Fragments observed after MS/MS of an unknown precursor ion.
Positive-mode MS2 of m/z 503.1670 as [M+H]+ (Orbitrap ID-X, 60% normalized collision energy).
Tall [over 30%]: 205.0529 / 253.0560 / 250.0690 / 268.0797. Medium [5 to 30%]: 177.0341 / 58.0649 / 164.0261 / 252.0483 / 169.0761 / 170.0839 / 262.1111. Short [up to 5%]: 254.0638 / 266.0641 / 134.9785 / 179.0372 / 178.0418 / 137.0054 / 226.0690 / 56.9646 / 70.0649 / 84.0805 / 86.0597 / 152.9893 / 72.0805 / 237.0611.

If [M+H]+ is correct, the neutral compound is 503.1670 - 1.0073 = 502.1597 Da.
Of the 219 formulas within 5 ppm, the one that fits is C28H27ClN4OS (+0.6 ppm, RDBE 17).
Interpreting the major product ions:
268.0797 C16H14NOS+, loss of C12H14ClN3
252.0483 C15H10NOS+, loss of C13H18ClN3
250.0690 C16H12NS+, loss of C12H16ClN3O
205.0529 C11H10ClN2+, loss of C17H18N2OS
169.0761 C11H9N2+, loss of C17H19ClN2OS
164.0261 C9H7ClN+, loss of C19H21N3OS
58.0649 C3H8N+, loss of C25H20ClN3OS
Match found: C28H27ClN4OS / Cc1ccc(NCCN(C)CCNc2ccnc3cc(Cl)ccc23)c2c(=O)c3ccccc3sc12
